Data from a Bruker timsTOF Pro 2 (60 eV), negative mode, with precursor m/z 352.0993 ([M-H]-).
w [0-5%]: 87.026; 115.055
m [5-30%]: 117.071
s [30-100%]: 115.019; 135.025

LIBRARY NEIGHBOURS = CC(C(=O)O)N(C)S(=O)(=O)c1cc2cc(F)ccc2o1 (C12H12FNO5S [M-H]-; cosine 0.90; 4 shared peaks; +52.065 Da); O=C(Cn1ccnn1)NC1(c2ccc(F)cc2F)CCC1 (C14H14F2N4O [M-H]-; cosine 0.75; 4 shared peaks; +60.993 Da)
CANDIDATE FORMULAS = C20H16FNO4 (+0.7 ppm), C18H15F4NO2 (+7.6 ppm), C20H17ClFN3 (-8.3 ppm); 91 CHNOPSFCl formulas within 10 ppm
FORMULA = C20H16FNO4
FRAGMENTS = 135.025 C8H4FO-, 117.071 C9H9-, 115.019 C8H3O-
SMILES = O=C(O)C1CN(C(=O)c2cc3cccc(F)c3o2)CC1c1ccccc1
